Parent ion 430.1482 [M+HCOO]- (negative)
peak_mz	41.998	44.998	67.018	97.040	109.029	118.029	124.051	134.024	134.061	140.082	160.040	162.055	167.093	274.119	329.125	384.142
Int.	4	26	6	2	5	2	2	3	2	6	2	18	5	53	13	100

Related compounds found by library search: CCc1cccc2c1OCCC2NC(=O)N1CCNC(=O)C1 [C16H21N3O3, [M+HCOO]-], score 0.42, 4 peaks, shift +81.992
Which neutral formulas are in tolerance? C17H19N7O4 (+0.4 ppm), C10H25ClN9O3P (-1.7 ppm), C14H23ClF3N5O2 (+2.0 ppm); 49 CHNOPSFCl formulas within 5 ppm
Provide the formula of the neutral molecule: C17H19N7O4
Neutral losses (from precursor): CH2O2 (formic acid from the adduct) to 384.142
Proposed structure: Cc1oc(-c2ccco2)nc1CC(=O)N1CCN(C(=O)Cn2cnnn2)CC1
Instrument: Orbitrap ID-X
CE: NCE 15/20/60 merged
